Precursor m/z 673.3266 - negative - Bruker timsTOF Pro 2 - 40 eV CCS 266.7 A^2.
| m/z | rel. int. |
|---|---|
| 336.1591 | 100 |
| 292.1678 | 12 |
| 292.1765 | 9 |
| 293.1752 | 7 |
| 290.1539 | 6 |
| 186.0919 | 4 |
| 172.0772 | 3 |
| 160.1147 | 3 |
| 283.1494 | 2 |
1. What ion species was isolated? [2M-H]-
2. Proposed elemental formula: C21H23NO3
3. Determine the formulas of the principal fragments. 336.1591 C21H22NO3-, 292.1678 C20H22NO-, 290.1539 C20H20NO-
4. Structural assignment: Cc1ccc(C(=O)N2CCC(c3ccccc3C(=O)O)CC2)cc1C
